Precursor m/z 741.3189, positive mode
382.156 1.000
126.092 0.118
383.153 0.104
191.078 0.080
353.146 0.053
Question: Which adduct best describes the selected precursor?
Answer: [2M+Na]+
Question: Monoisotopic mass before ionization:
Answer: 359.1645
Question: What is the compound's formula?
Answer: C19H22FN3O3
Question: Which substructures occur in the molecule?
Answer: amide; lactam; benzene ring; aryl fluoride
Question: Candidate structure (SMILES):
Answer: C(=O)(N1CC(N2CC(C(=O)NC)CC2=O)C1)C1(c2ccc(F)cc2)CC1
Question: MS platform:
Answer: Bruker timsTOF Pro 2
Question: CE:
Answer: 60 eV
Question: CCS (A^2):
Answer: 264.9
